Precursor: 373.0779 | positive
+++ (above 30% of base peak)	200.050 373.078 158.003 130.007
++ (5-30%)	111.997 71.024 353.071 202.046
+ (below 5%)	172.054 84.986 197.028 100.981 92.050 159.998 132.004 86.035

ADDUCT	[M+H]+
FORMULA	C14H14F2N4O4S
FRAGMENTS	353.071 C14H14FN4O4S+, 130.007 C3H4N3OS+, 111.997 C3H2N3S+
SMILES	Oc1nnc(SCC(=O)Nc2ccc3c(c2)OC(F)(F)O3)n1CCC
INSTRUMENT	Bruker timsTOF Pro 2
COLLISION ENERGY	20/40/60 eV combined
CCS	187.6
